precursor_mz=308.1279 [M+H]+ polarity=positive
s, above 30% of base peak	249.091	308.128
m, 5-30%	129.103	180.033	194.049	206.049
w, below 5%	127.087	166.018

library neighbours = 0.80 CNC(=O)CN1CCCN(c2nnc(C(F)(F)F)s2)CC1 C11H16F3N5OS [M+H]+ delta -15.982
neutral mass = 307.1200
candidate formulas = C19H17NO3 (-0.7 ppm), C14H18ClN5O (+2.1 ppm), C12H17N7OS (-2.9 ppm), C12H22FN3OS2 (+5.8 ppm), C12H22NO6P (+7.0 ppm); 39 CHNOPSFCl formulas within 10 ppm
formula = C14H18ClN5O
smiles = CNC(=O)CN1CCCN(c2ncc(C#N)cc2Cl)CC1
instrument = Bruker timsTOF Pro 2
collision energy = 20 eV
ccs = 171.4
